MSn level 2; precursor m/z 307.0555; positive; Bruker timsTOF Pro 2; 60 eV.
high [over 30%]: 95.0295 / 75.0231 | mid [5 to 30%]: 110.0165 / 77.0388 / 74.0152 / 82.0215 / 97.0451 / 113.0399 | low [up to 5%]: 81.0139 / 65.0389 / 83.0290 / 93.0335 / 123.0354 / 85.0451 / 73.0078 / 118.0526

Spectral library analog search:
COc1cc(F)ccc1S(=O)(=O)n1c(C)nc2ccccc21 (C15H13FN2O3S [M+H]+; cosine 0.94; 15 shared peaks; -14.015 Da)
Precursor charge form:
[M+H]+
Proposed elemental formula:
C14H11FN2O3S
Are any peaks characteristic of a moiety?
77.0388 = phenyl
Identify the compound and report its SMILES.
COc1cc(F)ccc1S(=O)(=O)n1cnc2ccccc21
